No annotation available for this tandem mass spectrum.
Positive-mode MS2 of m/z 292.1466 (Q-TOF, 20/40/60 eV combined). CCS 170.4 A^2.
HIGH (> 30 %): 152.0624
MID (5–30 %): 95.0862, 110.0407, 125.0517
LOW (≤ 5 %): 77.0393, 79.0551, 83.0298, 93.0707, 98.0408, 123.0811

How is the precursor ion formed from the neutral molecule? [M+H]+
Neutral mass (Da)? 291.1383
Deduce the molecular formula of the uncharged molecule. C15H18FN3O2
What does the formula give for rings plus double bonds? 8
Q: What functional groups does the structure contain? amide, benzene ring, pyrazole, aryl fluoride
Structure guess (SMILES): O=C(CCC1CCOCC1)Nc1n[nH]c2cc(F)ccc12
